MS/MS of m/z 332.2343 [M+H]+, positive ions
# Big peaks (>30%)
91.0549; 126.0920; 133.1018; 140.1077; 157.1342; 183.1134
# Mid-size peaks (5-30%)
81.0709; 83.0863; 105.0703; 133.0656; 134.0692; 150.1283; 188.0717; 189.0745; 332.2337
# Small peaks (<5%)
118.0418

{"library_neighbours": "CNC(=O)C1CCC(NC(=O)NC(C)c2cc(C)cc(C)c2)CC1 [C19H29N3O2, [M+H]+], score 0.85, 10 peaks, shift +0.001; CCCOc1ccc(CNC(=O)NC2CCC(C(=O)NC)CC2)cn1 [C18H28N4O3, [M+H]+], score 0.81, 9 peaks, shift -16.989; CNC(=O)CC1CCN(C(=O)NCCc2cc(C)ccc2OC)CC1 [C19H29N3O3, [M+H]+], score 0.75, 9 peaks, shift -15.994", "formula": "C19H29N3O2", "fragments": "183.1134 C9H15N2O2+; 157.1342 C8H17N2O+; 140.1077 C8H14NO+; 126.0920 C7H12NO+; 91.0549 C7H7+", "smiles": "CNC(=O)C1CCC(NC(=O)NC(c2ccccc2)C(C)C)CC1", "instrument": "Bruker timsTOF Pro 2", "collision_energy": "20/40/60 eV combined", "ccs": "182.7"}
